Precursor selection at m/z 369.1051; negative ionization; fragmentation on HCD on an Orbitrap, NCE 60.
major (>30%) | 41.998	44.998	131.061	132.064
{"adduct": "[M+Cl]-", "neutral_mass": "334.1351", "precursor_ion": "C17H22ClN2O3S-", "fragments": "41.998 CNO-", "formula": "C17H22N2O3S", "smiles": "CCCCOc1ccc(NC(=O)NCC(O)c2cccs2)cc1"}
